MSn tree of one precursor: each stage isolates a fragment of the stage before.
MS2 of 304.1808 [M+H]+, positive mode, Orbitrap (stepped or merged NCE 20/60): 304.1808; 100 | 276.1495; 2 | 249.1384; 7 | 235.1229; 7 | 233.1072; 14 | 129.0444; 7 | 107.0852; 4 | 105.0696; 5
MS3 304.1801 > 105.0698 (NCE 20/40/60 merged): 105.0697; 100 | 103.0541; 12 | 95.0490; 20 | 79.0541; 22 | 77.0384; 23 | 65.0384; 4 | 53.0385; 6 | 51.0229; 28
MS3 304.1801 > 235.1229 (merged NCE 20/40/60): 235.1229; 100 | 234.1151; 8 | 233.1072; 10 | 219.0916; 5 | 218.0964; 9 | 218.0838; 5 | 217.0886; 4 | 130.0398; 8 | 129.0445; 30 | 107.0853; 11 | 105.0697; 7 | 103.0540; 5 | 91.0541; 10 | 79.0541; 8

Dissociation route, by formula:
C20H22N3+ -(C12H13N3)-> C8H9+
C20H22N3+ -(C4H7N)-> C16H15N2+
- Empirical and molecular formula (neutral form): C20H21N3
- Identity: 1-(3,4-dimethylphenyl)-4-(1-pyrrolidinyl)phthalazine
- Identify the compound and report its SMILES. Cc1ccc(-c2nnc(N3CCCC3)c3ccccc23)cc1C
